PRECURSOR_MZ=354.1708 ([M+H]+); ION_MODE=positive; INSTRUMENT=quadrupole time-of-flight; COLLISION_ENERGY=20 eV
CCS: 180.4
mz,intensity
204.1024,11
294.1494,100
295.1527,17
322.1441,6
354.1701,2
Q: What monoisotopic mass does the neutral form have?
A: 353.1627
Q: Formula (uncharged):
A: C21H23NO4
Q: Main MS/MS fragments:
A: 322.1441 C20H20NO3+; 294.1494 C19H20NO2+; 204.1024 C12H14NO2+
Q: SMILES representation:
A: COC(C(=O)N1CCC(C(=O)O)(c2ccccc2)CC1)c1ccccc1
